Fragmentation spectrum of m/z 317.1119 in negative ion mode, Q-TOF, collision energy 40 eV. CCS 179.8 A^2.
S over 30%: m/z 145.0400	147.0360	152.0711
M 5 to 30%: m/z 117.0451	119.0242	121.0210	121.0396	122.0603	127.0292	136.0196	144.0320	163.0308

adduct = [M-H]-
formula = C14H17F3N2O3
fragments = 163.0308 C8H4FN2O-, 145.0400 C8H5N2O-, 119.0242 C6H3N2O-
smiles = c1cc(CNC(=O)C2CCCOC2)c(OCC(F)(F)F)cn1
